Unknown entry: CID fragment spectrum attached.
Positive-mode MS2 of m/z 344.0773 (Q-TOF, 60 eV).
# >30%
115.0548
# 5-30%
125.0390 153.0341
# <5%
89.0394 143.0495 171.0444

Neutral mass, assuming [M+H]+: 344.0773 - 1.0073 = 343.0700 Da.
93 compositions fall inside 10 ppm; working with C15H15F2NO4S (+3.0 ppm; RDBE 8).
Which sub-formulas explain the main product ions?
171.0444 C11H7O2+, loss of C4H9F2NO2S
125.0390 C10H5+, loss of C5H11F2NO4S
Candidate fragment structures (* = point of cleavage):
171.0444 *c1cccc2c(C(=O)O)cccc12
125.0390 *c1cccc2c(*)cccc12
Here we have 5-[(2,2-difluoroethyl)(ethyl)sulfamoyl]naphthalene-1-carboxylic acid, C15H15F2NO4S, whose SMILES is CCN(CC(F)F)S(=O)(=O)c1cccc2c(C(=O)O)cccc12.
